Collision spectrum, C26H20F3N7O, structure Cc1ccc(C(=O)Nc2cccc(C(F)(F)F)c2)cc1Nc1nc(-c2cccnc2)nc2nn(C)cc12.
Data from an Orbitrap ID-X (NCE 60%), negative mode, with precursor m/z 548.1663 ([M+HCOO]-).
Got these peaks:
160.0376 62
186.0166 48
211.0979 100
225.0888 69 C11H9N6-
315.1347 79
